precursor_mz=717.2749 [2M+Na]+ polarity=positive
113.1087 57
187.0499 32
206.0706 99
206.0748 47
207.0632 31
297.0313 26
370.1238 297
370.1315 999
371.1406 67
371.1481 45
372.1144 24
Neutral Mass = 347.1416
Formula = C16H21N5O2S
Fragments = 206.0748 C10H12N3S+, 187.0499 C10H7N2O2+, 113.1087 C6H13N2+
Groups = amide; tertiary amine; piperazine; thiazole; pyrimidine
Smiles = Cc1nc(C)c(CC(=O)N2CCN(Cc3cscn3)CC2)c(=O)[nH]1
Name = 2,6-dimethyl-5-(2-oxo-2-{4-[(1,3-thiazol-4-yl)methyl]piperazin-1-yl}ethyl)-3,4-dihydropyrimidin-4-one
Instrument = Bruker timsTOF Pro 2
Collision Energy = 60 eV
Ccs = 248.5
